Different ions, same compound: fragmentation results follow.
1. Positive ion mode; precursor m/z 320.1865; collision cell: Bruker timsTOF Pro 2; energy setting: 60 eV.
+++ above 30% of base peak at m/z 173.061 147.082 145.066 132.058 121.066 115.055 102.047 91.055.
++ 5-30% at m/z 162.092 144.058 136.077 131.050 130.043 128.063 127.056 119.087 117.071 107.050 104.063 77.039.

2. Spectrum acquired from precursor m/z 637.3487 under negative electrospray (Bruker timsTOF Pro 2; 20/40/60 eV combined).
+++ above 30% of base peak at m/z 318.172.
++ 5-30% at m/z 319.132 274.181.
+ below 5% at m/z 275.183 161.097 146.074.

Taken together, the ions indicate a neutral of 319.1792 from 320.1865 as [M+H]+, 319.1780 from 637.3487 as [2M-H]-.
Question: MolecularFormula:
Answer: C18H25NO4
Question: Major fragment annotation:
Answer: from the [2M-H]- precursor, 318.172 C18H24NO4-, 274.181 C17H24NO2-, 146.074 C10H10O-
Question: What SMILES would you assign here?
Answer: COc1ccc(C2C(C(=O)O)CCC(=O)N2CC(C)(C)C)cc1
Question: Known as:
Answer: 1-(2,2-dimethylpropyl)-2-(4-methoxyphenyl)-6-oxopiperidine-3-carboxylic acid
